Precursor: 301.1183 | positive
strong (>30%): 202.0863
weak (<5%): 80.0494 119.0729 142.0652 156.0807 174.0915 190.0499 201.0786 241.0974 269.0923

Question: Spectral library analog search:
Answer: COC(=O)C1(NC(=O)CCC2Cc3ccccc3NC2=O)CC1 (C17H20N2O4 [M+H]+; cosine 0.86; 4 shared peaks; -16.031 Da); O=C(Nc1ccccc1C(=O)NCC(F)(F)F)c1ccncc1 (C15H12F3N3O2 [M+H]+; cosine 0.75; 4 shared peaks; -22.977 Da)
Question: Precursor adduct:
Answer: [M+H]+
Question: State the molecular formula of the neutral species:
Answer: C16H16N2O4
Question: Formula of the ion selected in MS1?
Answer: C16H17N2O4+
Question: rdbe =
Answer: 10
Question: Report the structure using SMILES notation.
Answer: COC(=O)C1=C(N)OC2=C(C(=O)CCC2)C1c1cccnc1
Question: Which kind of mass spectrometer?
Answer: Orbitrap ID-X
Question: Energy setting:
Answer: 60% (normalized)
